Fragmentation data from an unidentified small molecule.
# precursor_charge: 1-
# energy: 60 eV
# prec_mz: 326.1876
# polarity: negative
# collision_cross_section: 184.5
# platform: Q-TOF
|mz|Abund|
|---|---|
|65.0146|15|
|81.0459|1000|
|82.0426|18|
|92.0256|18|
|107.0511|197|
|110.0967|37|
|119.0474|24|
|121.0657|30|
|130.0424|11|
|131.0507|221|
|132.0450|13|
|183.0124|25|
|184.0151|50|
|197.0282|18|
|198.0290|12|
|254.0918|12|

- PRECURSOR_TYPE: [M-H]-
- Write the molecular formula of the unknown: C19H25N3O2
- Assigned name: 3-methyl-N-(5-methyl-2,3-dihydro-1-benzofuran-3-yl)-1-(pentan-3-yl)-1H-pyrazole-5-carboxamide
- Give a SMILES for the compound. CCC(CC)n1nc(C)cc1C(=O)NC1COc2ccc(C)cc21
